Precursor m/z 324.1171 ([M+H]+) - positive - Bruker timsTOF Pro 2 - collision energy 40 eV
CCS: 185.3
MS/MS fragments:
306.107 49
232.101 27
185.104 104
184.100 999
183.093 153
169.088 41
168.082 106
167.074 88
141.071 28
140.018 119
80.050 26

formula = C18H17N3OS
smiles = c1cc(C(NC(=O)c2nc(C)sc2C)c2ccccc2)ccn1
name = 2,5-dimethyl-N-[phenyl(pyridin-4-yl)methyl]-1,3-thiazole-4-carboxamide
